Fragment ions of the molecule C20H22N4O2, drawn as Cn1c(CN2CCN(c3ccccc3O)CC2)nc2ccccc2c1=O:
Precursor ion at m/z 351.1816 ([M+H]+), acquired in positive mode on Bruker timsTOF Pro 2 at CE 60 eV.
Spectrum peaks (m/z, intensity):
70.0659 32
91.0550 5
93.0340 14
106.0657 11
107.0498 8
119.0370 9
120.0449 100
133.0530 6
134.0603 8
146.0604 6
147.0686 4
148.0762 45
161.0719 8
175.0865 4
176.0949 54
191.1185 5
CCS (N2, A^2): 189.3
